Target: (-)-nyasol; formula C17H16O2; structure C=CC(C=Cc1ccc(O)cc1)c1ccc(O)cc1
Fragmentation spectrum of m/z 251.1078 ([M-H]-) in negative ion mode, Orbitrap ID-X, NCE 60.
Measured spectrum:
# Product m/z,height,Annotation
93.034,1.00,C6H5O-
235.075,0.35,
143.050,0.23,
117.034,0.21,C8H5O-
157.066,0.19,C11H9O-
119.050,0.16,C8H7O-
130.042,0.14,C9H6O-
131.050,0.10,C9H7O-
